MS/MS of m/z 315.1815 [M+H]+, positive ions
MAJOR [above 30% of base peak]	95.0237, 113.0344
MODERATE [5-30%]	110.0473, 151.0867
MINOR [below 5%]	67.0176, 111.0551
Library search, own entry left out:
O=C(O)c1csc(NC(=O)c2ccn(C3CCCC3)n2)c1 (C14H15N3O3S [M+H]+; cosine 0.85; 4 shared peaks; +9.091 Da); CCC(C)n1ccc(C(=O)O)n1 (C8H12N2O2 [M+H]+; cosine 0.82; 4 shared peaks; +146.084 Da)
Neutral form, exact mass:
314.1743
Formulas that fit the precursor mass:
C17H22N4O2 (-0.2 ppm), C8H24FN8O2P (-0.5 ppm), C14H26ClF3N2 (+1.8 ppm); 16 CHNOPSFCl formulas within 5 ppm
Give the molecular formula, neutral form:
C17H22N4O2
Structure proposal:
c1ccc2c(n1)OC(C)CN2C(=O)c1ccnn1C(CC)CC
MS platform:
Orbitrap ID-X
Which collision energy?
NCE 60%
